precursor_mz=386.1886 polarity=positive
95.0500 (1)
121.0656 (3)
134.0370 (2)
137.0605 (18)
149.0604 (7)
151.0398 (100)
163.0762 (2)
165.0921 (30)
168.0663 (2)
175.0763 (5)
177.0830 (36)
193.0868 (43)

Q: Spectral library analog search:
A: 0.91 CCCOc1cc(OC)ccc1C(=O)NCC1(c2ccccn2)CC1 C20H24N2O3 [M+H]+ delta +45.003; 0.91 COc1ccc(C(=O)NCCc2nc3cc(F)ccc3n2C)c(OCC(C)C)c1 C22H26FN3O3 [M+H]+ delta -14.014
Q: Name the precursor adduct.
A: [M+H]+
Q: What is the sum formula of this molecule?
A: C21H24FN3O3
Q: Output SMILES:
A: CCCOc1cc(OC)ccc1C(=O)NCCc1nc2cc(F)ccc2n1C
Q: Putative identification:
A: N-[2-(5-fluoro-1-methyl-1H-1,3-benzodiazol-2-yl)ethyl]-4-methoxy-2-propoxybenzamide
Q: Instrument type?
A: Bruker timsTOF Pro 2
Q: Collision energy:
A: 40 eV
Q: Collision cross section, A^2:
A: 197.8
